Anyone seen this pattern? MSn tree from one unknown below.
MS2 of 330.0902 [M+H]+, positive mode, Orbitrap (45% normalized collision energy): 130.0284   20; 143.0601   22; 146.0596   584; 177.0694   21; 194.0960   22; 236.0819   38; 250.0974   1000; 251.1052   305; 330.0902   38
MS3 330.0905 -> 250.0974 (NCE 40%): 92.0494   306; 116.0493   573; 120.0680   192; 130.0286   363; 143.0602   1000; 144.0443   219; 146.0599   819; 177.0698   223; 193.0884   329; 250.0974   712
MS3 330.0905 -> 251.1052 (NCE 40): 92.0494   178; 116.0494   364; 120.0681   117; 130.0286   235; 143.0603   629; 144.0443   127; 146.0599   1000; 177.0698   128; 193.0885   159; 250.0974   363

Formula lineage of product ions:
C16H16N3O3S+ -(CH4O2S)-> C15H12N3O+
C16H16N3O3S+ -(CH3O2S)-> C15H13N3O+
Q: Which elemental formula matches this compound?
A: C16H15N3O3S
Q: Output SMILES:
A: Cc1nn(-c2ccc(NS(C)(=O)=O)cc2)c(=O)c2ccccc12
Q: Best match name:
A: N-[4-(4-methyl-1-oxophthalazin-2(1H)-yl)phenyl]methanesulfonamide
